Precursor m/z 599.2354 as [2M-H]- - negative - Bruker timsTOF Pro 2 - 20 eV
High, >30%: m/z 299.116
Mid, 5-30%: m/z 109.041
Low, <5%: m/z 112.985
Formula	C15H16N4O3
Smiles	Cc1cc(C(=O)NC2CCOC2c2cccnc2)nc(O)n1
